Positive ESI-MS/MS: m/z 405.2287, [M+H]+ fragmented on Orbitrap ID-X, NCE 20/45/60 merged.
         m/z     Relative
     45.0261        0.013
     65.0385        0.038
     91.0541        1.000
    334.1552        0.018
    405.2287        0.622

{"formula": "C24H28N4O2", "diagnostic_ions": "91.0541 = benzyl/tropylium", "smiles": "CCN(CC)c1nc2cc(C(=O)NCC3CC3)ccc2c(=O)n1Cc1ccccc1", "name": "3-benzyl-N-(cyclopropylmethyl)-2-(diethylamino)-4-oxo-3,4-dihydroquinazoline-7-carboxamide"}
